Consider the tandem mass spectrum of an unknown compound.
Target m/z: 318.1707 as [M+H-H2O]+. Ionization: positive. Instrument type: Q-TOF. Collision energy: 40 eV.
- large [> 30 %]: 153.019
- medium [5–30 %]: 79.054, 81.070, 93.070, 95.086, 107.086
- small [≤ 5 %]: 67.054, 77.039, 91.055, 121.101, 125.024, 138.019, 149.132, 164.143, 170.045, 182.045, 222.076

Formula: C18H25NO5
Smiles: COC(=O)c1ccc(C(=O)N2CCCC2C2CC(C)CCC2O)o1
